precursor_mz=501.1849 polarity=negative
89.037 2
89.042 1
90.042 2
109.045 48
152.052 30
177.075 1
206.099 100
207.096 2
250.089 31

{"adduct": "[2M-H]-", "formula": "C13H14FNO3", "smiles": "Cc1ccc(C(=O)N2CCC(C(=O)O)C2)cc1F", "instrument": "Bruker timsTOF Pro 2", "collision_energy": "60 eV", "ccs": "218.0"}
